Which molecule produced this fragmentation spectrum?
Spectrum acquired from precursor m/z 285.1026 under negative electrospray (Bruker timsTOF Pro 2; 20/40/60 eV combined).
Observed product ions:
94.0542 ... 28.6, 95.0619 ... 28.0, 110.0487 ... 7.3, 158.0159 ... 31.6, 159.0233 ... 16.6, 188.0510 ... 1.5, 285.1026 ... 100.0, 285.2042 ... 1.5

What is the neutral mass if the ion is [M-H]-? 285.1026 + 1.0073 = 286.1099 Da.
Filtering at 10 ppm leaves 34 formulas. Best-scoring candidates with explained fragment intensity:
C11H18N4O3S -0.3 ppm, 100%
C11H15F5N2O -2.0 ppm, 100%
C19H14N2O -2.6 ppm, 100%
C12H11FN8 +2.8 ppm, 94%
C9H23N2O4PS -6.1 ppm, 100%
Fragments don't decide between C11H18N4O3S and C19H14N2O here. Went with C11H18N4O3S (-0.3 ppm, RDBE 5).
Key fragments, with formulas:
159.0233 C5H7N2O2S-, loss of C6H10N2O
158.0159 C5H6N2O2S-, loss of C6H11N2O
110.0487 C5H6N2O-, loss of C6H11N2O2S
95.0619 C5H7N2-, loss of C6H10N2O3S
94.0542 C5H6N2-, loss of C6H11N2O3S
Portions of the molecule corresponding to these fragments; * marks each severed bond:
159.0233 *S(=O)(=O)c1c(C)n[nH]c1C
158.0159 *S(=O)(=O)c1c(C)n[nH]c1C
110.0487 *N(*)CC(=O)NC1CC1
95.0619 *c1c(C)n[nH]c1C
Solution: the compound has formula C11H18N4O3S and SMILES Cc1n[nH]c(C)c1S(=O)(=O)N(C)CC(=O)NC1CC1.
